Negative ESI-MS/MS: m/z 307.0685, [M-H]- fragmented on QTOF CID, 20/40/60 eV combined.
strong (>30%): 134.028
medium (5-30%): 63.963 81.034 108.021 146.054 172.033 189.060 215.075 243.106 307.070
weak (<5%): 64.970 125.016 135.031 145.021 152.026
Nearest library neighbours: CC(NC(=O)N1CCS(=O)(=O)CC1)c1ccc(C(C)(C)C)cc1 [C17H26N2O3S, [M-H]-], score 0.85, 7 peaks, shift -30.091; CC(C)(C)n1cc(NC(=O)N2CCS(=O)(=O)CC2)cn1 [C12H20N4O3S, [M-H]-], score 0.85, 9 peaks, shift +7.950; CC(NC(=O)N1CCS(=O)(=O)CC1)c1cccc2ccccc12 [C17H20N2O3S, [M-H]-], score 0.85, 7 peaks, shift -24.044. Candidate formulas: C10H20ClF2O4P (+0.6 ppm), C10H14F2N4O3S (+1.0 ppm), C15H11F3N2O2 (-4.8 ppm); 71 CHNOPSFCl formulas within 10 ppm. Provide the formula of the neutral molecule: C10H14F2N4O3S. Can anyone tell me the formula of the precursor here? C10H13F2N4O3S-. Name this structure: N-[1-(2,2-difluoroethyl)-1H-pyrazol-4-yl]-1,1-dioxo-1lambda6-thiomorpholine-4-carboxamide. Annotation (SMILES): c1(NC(=O)N2CCS(=O)(=O)CC2)cnn(CC(F)F)c1.
